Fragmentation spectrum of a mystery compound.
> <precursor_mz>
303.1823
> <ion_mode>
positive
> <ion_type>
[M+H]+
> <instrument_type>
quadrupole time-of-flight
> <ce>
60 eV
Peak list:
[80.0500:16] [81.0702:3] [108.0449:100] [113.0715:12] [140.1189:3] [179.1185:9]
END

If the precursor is [M+H]+, then M = 303.1823 - 1.0073 = 302.1750 Da.
Elemental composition C16H22N4O2 (+2.5 ppm, RDBE 8), picked from 16 formulas within 10 ppm.
Main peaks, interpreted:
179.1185 C10H15N2O+, loss of C6H8N2O
113.0715 C5H9N2O+, loss of C11H14N2O
108.0449 C6H6NO+, loss of C10H17N3O
81.0702 C6H9+, loss of C10H14N4O2
80.0500 C5H6N+, loss of C11H17N3O2
Final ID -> CCc1nnc(CC2CCC(NC(=O)c3c[nH]cc3C)C2)o1 | C16H22N4O2
